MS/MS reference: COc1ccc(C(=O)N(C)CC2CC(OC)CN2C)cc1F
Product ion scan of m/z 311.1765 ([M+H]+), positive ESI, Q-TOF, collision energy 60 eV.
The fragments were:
<pre>
(74.017,5)
(75.024,7)
(77.040,28)
(80.051,10)
(81.059,8) (C5H7N+)
(82.022,3) (C5H3F+)
(82.066,11) (C5H8N+)
(84.082,3) (C5H10N+)
(94.066,12)
(95.030,60) (C6H4F+)
(96.082,16) (C6H10N+)
(97.046,13) (C6H6F+)
(110.017,35) (C6H3FO+)
(125.041,50) (C7H6FO+)
(128.108,6) (C7H14NO+)
(153.036,100) (C8H6FO2+)
</pre>
